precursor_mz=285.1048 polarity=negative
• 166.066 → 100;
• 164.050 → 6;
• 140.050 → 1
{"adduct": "[M-H]-", "candidate_formulas": "C7H17F2N6O2P (+0.7 ppm), C16H15FN2O2 (+1.1 ppm), C10H21Cl2FN4 (-2.3 ppm), C10H17F3N2O4 (-6.9 ppm), C9H20FN2O5P (+9.4 ppm); 32 CHNOPSFCl formulas within 10 ppm", "formula": "C16H15FN2O2", "fragments": "166.066 C12H8N-, 164.050 C12H6N-", "rdbe": "10", "smiles": "c1(C(=O)NC2COC2)cc(C2CC2)nc2ccc(F)cc12", "instrument": "Bruker timsTOF Pro 2", "collision_energy": "60 eV", "ccs": "170.2"}
